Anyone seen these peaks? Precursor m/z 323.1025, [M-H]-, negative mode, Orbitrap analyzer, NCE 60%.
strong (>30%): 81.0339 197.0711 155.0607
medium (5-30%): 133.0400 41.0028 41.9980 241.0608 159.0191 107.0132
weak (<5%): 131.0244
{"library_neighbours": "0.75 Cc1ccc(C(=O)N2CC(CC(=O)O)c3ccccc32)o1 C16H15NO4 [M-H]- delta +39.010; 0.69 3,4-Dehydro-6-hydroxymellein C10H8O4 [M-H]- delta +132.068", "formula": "C18H16N2O4", "diagnostic_ions": "41.9980 = cyanate", "groups": "amide, benzene ring, furan", "smiles": "Cc1ccc(C(=O)Nc2ccccc2NC(=O)c2ccc(C)o2)o1"}
